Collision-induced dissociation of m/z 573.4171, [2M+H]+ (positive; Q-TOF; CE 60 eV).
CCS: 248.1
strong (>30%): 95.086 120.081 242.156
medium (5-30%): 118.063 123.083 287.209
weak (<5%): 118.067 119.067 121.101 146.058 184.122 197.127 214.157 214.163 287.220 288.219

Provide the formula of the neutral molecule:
C18H26N2O
Which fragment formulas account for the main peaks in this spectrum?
242.156 C16H20NO+, 146.058 C9H8NO+, 120.081 C8H10N+, 118.067 C8H8N+, 95.086 C7H11+
Candidate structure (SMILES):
CN(C)Cc1ccc(CNC(=O)C2CCC3CC3C2)cc1
